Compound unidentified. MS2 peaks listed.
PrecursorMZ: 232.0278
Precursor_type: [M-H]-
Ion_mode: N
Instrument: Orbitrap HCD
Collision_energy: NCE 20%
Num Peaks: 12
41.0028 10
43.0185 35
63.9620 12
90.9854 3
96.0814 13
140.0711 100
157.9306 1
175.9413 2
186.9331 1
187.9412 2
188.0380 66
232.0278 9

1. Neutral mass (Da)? 233.0358
2. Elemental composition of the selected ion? C8H10NO5S-
3. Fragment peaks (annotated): 188.0380 C7H10NO3S-, 140.0711 C7H10NO2-, 96.0814 C6H10N-, 63.9620 O2S-, 43.0185 C2H3O-
4. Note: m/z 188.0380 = C7H10NO3S-
5. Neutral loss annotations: CO2 (carbon dioxide) to 188.0380
6. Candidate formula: C8H11NO5S
7. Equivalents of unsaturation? 4
8. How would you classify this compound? Amino acids, peptides, and analogues
9. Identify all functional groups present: carboxylic acid; lactam
10. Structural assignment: CC1(C)C(C(=O)O)N2C(=O)CC2S1(=O)=O
11. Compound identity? Sulbactam
